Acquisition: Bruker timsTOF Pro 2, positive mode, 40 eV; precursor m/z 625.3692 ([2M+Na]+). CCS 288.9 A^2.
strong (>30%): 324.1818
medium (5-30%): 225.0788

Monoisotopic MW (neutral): 301.1903
Q: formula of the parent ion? C32H46N10NaO2+
What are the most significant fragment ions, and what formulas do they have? 225.0788 C12H9N4O+
Formula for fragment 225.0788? C12H9N4O+
Which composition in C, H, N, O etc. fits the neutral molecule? C16H23N5O
Degree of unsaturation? 8
Q: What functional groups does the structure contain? amide, tertiary amine, pyridine
Give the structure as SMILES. CCN(CC(=O)Nc1ccc2nnc(C(C)C)n2c1)C1CC1
